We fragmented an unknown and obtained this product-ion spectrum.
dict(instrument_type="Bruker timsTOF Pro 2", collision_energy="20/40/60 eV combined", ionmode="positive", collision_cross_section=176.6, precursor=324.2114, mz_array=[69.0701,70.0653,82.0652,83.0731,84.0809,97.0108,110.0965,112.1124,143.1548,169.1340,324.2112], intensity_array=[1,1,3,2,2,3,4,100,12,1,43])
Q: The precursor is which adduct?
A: [M+H]+
Q: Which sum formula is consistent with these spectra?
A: C17H29N3OS
Q: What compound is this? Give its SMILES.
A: CC(CNC(=O)N(C)CC1CCN(C)CC1)Cc1cccs1
Q: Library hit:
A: 1-methyl-3-[2-methyl-3-(thiophen-2-yl)propyl]-1-[(1-methylpiperidin-4-yl)methyl]urea
